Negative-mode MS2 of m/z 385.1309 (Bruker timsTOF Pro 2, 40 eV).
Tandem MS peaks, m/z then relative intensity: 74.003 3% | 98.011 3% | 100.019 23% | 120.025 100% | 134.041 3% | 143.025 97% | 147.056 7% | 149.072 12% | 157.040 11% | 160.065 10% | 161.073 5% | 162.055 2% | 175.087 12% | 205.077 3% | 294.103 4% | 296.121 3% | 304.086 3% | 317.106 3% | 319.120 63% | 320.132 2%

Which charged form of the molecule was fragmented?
[M+HCOO]-
Candidate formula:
C18H17FN4O2
Candidate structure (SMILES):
c1(NCc2ccc(F)c(C#N)c2)cccc(C(=O)N(C)CC(N)=O)c1
